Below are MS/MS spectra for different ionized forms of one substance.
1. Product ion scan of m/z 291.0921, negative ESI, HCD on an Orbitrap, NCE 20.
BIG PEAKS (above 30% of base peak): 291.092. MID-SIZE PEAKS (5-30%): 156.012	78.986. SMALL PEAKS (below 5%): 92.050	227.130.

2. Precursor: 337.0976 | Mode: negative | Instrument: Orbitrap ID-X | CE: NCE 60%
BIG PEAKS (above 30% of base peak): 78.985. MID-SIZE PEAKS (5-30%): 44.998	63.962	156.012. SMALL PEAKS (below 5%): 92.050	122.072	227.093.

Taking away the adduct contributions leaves 292.0994 from 291.0921 as [M-H]-; 292.0994 from 337.0976 as [M+HCOO]-.
{"formula": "C13H16N4O2S", "fragments": "from the [M-H]- precursor, 156.012 C6H6NO2S-; 92.050 C6H6N-; 78.986 CH3O2S-", "smiles": "CCc1cc(NCc2ccc(S(C)(=O)=O)nc2)ncn1"}
